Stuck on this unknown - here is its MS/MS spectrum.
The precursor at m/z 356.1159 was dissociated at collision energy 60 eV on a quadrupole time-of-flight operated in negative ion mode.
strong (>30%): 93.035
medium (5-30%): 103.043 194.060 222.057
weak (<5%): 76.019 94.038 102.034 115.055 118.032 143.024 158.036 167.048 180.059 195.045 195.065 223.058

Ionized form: [M-H]-. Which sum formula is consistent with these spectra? C20H15N5O2. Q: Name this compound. 3-phenoxy-N-[3-(1H-1,2,3,4-tetrazol-5-yl)phenyl]benzamide. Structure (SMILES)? O=C(Nc1cccc(-c2nnn[nH]2)c1)c1cccc(Oc2ccccc2)c1.
